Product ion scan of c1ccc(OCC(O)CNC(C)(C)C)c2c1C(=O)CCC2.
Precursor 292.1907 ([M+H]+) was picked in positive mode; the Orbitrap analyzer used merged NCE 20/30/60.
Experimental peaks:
56.0494	29	C3H6N+
57.0698	20	C4H9+
74.0599	23	C3H8NO+
91.0541	8	C7H7+
105.0699	3	C8H9+
107.0491	5	C7H7O+
117.0699	5	C9H9+
119.0492	3	C8H7O+
133.0649	4	C9H9O+
145.0649	20	C10H9O+
147.0806	10	C10H11O+
155.0856	3	C12H11+
159.0807	2	C11H11O+
161.0962	3	C11H13O+
173.0964	3	C12H13O+
175.0757	5	C11H11O2+
189.0913	18	C12H13O2+
201.0914	43	C13H13O2+
236.1289	100	C13H18NO3+
292.1920	24	C17H26NO3+
